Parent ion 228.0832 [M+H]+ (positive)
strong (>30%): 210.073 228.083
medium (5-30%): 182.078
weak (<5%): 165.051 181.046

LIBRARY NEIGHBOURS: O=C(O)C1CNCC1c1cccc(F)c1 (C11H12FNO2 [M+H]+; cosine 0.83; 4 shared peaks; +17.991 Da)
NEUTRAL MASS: 227.0758
CANDIDATE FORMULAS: C11H11F2NO2 (+0.6 ppm), C6H12ClF2N5 (+4.4 ppm), C8H12F3NO3 (-4.4 ppm); 5 CHNOPSFCl formulas within 5 ppm
FORMULA: C11H11F2NO2
GROUPS: carboxylic acid; secondary amine; benzene ring; pyrrolidine; aryl fluoride
SMILES: O=C(O)C1CNCC1c1ccc(F)cc1F
NAME: (3S,4R)-4-(2,4-DIFLUOROPHENYL)PYRROLIDINE-3-CARBOXYLIC ACID
INSTRUMENT: Orbitrap ID-X
COLLISION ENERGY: 20% (normalized)
